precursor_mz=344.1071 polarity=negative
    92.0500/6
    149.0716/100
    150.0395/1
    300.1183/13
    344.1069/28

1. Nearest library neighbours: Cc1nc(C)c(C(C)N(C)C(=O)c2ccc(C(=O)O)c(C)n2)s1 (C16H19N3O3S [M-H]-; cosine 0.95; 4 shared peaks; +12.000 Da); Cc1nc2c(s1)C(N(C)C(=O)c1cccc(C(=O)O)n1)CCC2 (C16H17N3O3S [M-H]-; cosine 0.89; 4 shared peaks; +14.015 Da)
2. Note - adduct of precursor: [M-H]-
3. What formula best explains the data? C17H19N3O3S
4. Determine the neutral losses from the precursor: CO2 (carbon dioxide) to 300.1183
5. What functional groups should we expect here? carboxylic acid; amide; pyridine; thiazole
6. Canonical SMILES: Cc1nc2c(s1)C(N(C)C(=O)c1ccc(C(=O)O)c(C)n1)CCC2
7. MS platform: Bruker timsTOF Pro 2
8. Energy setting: stepped 20/40/60 eV
9. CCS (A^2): 202.1
